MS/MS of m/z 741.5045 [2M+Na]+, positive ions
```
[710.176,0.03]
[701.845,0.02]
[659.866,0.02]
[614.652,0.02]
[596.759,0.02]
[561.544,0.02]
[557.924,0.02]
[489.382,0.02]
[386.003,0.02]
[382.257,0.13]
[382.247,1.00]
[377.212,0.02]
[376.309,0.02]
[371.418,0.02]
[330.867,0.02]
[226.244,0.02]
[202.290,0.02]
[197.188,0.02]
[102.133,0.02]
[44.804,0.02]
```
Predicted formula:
C21H33N3O2
Structure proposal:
CC(C)(C)C1CCN(C(=O)NCc2ccccc2N2CCOCC2)CC1
MS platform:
Bruker timsTOF Pro 2
Which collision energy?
60 eV
Collision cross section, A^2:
273.6
